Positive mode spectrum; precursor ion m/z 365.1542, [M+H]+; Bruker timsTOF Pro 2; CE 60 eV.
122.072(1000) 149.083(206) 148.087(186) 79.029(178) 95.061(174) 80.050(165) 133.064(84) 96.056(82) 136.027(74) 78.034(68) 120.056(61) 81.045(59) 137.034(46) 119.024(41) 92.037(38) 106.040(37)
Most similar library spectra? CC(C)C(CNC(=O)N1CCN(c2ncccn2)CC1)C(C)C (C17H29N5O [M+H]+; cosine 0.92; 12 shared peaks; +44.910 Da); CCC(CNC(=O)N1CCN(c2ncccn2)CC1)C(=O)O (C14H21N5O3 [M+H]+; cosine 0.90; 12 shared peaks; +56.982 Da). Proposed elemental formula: C16H18F2N6O2. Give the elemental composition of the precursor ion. C16H19F2N6O2+. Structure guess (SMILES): O=C(Nc1cccnc1OCC(F)F)N1CCN(c2ncccn2)CC1.
